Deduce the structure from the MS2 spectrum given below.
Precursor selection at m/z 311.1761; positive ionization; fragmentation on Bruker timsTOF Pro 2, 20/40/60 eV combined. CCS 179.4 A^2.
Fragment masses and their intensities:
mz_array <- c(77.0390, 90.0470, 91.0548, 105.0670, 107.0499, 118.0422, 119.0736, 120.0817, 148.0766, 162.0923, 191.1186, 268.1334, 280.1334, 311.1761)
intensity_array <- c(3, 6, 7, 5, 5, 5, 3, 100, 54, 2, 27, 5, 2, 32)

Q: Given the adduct [M+H]+, what is the neutral mass? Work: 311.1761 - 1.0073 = 310.1688 Da.
Of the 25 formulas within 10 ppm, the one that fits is C19H22N2O2 (+2.2 ppm, RDBE 10).
Annotated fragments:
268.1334 C17H18NO2+, loss of C2H5N
191.1186 C11H15N2O+, loss of C8H8O
148.0766 C9H10NO+, loss of C10H13NO
120.0817 C8H10N+, loss of C11H13NO2
107.0499 C7H7O+, loss of C12H16N2O
91.0548 C7H7+, loss of C12H16N2O2; benzyl/tropylium
90.0470 C7H6+, loss of C12H17N2O2
Each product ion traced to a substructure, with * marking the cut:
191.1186 *CCN(*)Cc1ccc(C(=O)NC)cc1
148.0766 *Cc1ccc(C(=O)NC)cc1
107.0499 *C(=O)c1ccc(*)cc1
Solution: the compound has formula C19H22N2O2 and SMILES CNC(=O)c1ccc(CN2CCOCC2c2ccccc2)cc1.
